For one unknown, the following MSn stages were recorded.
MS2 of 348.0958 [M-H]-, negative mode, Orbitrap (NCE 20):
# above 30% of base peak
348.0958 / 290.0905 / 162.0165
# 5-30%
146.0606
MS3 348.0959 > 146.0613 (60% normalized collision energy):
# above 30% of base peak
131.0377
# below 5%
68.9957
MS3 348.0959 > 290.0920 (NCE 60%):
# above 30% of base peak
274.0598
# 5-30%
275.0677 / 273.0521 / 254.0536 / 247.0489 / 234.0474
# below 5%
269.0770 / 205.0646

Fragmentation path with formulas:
C17H13F3N3O2- -(C8H5F3N2O)-> C9H8NO-
C17H13F3N3O2- -(C2H2O2)-> C15H11F3N3-
FORMULA	C17H14F3N3O2
NAME	EiM08-38345
SMILES	Cn1ccc2c(OCC(=O)Nc3ccc(C(F)(F)F)nc3)cccc21
